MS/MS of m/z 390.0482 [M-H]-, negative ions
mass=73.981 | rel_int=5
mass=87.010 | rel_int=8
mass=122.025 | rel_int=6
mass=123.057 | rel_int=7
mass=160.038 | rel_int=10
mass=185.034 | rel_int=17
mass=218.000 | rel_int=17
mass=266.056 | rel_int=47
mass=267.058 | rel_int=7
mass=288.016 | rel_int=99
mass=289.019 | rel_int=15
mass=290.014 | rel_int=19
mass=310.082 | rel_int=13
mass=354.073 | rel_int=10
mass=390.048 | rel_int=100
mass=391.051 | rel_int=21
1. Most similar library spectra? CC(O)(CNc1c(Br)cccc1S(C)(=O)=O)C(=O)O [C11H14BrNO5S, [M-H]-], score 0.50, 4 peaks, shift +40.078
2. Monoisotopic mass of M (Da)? 391.0547
3. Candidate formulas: C9H17ClF2N7O2PS (-1.0 ppm), C15H13ClF3N3O4 (+2.1 ppm), C11H18Cl2F2N5O2P (+2.9 ppm), C10H12F2N9O2PS (+3.7 ppm), C18H18ClN3OS2 (-6.4 ppm); 188 CHNOPSFCl formulas within 10 ppm
4. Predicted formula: C15H13ClF3N3O4
5. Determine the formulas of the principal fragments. 354.073 C15H11F3N3O4-; 310.082 C14H11F3N3O2-; 288.016 C11H6ClF3N3O-; 87.010 C3H3O3-
6. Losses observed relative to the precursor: ClH (hydrogen chloride) to 354.073
7. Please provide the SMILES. C(F)(F)(F)c1cccc(-n2ncc(NCC(C)(O)C(=O)O)c(Cl)c2=O)c1
8. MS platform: Bruker timsTOF Pro 2
9. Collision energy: 20/40/60 eV combined
10. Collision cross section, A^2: 188.0
